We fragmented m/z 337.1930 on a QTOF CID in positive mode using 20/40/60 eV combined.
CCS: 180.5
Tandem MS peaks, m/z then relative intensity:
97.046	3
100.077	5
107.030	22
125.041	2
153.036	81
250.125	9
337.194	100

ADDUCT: [M+H]+
NEUTRAL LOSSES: C4H9NO (morpholine) to 250.125
FORMULA: C18H25FN2O3
SMILES: O=C(c1ccc(CO)c(F)c1)N1CCCC(CN2CCOCC2)C1
NAME: (2-fluoro-4-{3-[(morpholin-4-yl)methyl]piperidine-1-carbonyl}phenyl)methanol
